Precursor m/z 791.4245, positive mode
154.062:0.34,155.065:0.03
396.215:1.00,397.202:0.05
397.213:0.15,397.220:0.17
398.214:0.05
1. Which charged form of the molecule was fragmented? [2M+H]+
2. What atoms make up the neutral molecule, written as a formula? C20H25N7O2
3. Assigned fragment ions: 396.215 C20H26N7O2+, 154.062 C6H8N3O2+
4. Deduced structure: Cn1cnnc1COCC(=O)N1Cc2cnn(-c3ccccn3)c2CC(C)(C)C1
5. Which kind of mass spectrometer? Bruker timsTOF Pro 2
6. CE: 40 eV
7. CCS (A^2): 263.7
